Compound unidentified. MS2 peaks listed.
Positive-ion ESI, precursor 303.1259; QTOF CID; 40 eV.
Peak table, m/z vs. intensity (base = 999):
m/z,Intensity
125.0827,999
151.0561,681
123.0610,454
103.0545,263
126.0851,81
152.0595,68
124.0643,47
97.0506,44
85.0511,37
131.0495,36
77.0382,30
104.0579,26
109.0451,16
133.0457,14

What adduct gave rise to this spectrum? [M+H]+. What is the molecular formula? C15H15FN4O2. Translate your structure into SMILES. O=C(Nc1nncn1C1CC1)C1CCOc2c(F)cccc21.
